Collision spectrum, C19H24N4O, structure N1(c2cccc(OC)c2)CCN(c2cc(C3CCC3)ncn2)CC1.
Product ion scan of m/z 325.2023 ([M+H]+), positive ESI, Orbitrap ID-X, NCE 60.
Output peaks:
{[107.060, 19] (C6H7N2+); [121.075, 14] (C7H9N2+); [134.071, 19] (C7H8N3+); [136.075, 4] (C8H10NO+); [148.075, 13] (C9H10NO+); [148.086, 100] (C8H10N3+); [150.091, 9] (C9H12NO+); [174.102, 17] (C10H12N3+); [176.107, 3] (C11H14NO+); [191.118, 3] (C11H15N2O+); [253.134, 5]; [297.171, 80] (C17H21N4O+)}
